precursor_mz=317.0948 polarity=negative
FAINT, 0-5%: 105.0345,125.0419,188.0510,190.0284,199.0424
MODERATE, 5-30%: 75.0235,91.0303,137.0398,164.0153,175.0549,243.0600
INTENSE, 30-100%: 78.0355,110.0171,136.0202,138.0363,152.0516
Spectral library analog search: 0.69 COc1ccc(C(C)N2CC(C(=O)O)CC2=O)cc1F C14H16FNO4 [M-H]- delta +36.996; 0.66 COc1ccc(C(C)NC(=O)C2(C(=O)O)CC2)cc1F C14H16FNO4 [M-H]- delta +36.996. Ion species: [M-H]-. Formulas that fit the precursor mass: C16H21ClF2S (+0.1 ppm), C11H18F4N2O2S (-1.4 ppm), C16H15FN2O4 (+1.5 ppm), C14H17F3N2OS (+2.2 ppm); 68 CHNOPSFCl formulas within 10 ppm. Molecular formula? C16H15FN2O4. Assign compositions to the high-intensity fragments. 152.0516 C8H7FNO-, 125.0419 C7H6FO-, 110.0171 C6H3FO-, 91.0303 C5H3N2-, 75.0235 C6H3-. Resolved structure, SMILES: COc1ccc(C(C)NC(=O)c2cccc(C(=O)O)n2)cc1F. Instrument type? Bruker timsTOF Pro 2. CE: 60 eV. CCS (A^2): 184.4.
